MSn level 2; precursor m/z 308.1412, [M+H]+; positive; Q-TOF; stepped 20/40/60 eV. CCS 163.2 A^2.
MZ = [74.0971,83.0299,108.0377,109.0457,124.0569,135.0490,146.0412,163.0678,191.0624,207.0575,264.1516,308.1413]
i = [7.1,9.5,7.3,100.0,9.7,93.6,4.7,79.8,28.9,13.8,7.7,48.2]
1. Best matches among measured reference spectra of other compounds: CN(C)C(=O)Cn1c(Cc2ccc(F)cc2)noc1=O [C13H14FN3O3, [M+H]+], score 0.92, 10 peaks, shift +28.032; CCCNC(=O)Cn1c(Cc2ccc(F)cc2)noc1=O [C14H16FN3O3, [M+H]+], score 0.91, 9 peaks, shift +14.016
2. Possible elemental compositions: C12H19F2N3O4 (-1.4 ppm), C15H18FN3O3 (+2.3 ppm), C12H23Cl2N5 (+2.8 ppm), C10H21N5O4S (+8.1 ppm); 31 CHNOPSFCl formulas within 10 ppm
3. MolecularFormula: C15H18FN3O3
4. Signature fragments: 109.0457 = fluorobenzyl
5. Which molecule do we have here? N,N-diethyl-2-{3-[(4-fluorophenyl)methyl]-5-oxo-4,5-dihydro-1,2,4-oxadiazol-4-yl}acetamide
6. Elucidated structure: CCN(CC)C(=O)Cn1c(Cc2ccc(F)cc2)noc1=O
